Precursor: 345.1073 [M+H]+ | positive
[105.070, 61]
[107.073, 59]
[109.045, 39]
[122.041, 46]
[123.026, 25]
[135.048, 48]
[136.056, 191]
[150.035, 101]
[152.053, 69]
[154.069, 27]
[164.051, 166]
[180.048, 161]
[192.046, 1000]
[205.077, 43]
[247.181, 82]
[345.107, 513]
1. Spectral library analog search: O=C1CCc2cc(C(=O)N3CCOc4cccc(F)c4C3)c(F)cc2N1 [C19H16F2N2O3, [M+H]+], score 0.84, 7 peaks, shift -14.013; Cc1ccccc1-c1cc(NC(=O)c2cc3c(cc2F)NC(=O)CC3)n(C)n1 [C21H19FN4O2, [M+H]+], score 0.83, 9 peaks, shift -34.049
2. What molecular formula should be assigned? C18H17FN2O2S
3. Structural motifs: amide; lactam; thioether; benzene ring; aryl fluoride
4. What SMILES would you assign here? CSc1cccc(N(C)C(=O)c2cc3c(cc2F)NC(=O)CC3)c1
5. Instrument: Bruker timsTOF Pro 2
6. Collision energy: 20/40/60 eV combined
7. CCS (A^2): 178.4
